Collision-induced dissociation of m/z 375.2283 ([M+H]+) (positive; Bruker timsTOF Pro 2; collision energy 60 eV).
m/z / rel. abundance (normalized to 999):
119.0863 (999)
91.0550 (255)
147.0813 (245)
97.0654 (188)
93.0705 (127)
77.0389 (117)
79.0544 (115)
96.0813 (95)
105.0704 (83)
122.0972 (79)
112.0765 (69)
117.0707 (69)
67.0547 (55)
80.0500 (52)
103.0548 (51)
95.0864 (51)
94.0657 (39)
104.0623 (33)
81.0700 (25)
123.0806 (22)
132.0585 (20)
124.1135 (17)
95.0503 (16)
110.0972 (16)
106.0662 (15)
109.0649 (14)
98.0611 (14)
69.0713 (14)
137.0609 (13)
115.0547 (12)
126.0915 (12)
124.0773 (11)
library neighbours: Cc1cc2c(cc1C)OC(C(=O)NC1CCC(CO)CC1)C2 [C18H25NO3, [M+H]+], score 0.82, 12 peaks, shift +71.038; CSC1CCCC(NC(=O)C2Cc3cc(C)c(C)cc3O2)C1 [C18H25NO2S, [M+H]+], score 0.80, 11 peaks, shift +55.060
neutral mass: 374.2206
candidate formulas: C21H30N2O4 (+1.2 ppm), C15H32F2N2O6 (-4.9 ppm), C19H27FN6O (-5.4 ppm), C16H28F2N6O2 (-8.4 ppm); 42 CHNOPSFCl formulas within 10 ppm
formula: C21H30N2O4
diagnostic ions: 91.0550 = benzyl/tropylium, 77.0389 = phenyl
smiles: CCOC1CC(O)C12CCN(C(=O)NC1COc3c1ccc(C)c3C)CC2
